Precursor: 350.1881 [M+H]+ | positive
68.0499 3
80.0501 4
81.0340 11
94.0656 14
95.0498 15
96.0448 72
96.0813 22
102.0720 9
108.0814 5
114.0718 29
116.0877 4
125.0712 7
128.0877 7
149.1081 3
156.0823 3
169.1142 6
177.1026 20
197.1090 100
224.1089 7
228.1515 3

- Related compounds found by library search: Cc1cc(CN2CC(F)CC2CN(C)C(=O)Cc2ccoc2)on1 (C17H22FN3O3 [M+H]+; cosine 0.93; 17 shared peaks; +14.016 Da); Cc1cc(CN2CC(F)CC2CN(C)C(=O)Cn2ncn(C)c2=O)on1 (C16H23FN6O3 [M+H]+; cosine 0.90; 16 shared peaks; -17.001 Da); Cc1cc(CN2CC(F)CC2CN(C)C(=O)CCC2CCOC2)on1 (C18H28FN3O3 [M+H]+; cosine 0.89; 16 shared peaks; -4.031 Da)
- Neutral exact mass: 349.1802
- So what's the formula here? C18H24FN3O3
- SMILES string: Cc1cc(CN2CC(F)CC2CN(C)C(=O)CCc2ccoc2)on1
- Instrument: Bruker timsTOF Pro 2
- Collision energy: 40 eV
- CCS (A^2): 178.4
